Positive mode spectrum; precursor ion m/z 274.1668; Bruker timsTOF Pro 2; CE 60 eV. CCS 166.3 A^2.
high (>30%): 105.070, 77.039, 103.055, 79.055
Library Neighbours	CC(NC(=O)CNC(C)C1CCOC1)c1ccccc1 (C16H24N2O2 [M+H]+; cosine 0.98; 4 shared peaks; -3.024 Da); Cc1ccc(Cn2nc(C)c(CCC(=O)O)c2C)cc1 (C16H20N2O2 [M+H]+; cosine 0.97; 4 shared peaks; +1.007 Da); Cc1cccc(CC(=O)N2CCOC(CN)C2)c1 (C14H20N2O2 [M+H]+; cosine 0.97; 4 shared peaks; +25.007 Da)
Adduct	[M+H]+
Candidate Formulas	C14H19N5O (+2.1 ppm), C11H20FN5O2 (-2.1 ppm), C13H23NO5 (+7.0 ppm); 9 CHNOPSFCl formulas within 10 ppm
Formula	C14H19N5O
Fragments	105.070 C8H9+, 103.055 C8H7+, 79.055 C6H7+, 77.039 C6H5+
Groups	amide, tertiary amine, benzene ring
Smiles	CC(c1ccccc1)N(C)Cc1cn(CC(N)=O)nn1
